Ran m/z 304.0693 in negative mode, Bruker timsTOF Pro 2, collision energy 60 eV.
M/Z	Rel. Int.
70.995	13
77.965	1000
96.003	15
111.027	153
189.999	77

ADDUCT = [M-H]-
PRECURSOR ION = C12H18NO4S2-
FORMULA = C12H19NO4S2
GROUPS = carboxylic acid; sulfonamide; thiophene
SMILES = Cc1cc(S(=O)(=O)NCC(C(=O)O)C(C)C)sc1C
